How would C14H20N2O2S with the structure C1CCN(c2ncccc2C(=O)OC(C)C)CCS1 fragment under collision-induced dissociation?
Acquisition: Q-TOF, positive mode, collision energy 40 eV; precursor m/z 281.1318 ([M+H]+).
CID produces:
{133.0402, 46.4} {133.0770, 23.5} {147.0561, 97.5} {149.0716, 52.6} {151.0506, 17.3} {161.0716, 100.0} {165.0122, 21.9} {221.0747, 27.4}.
CCS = 163.4
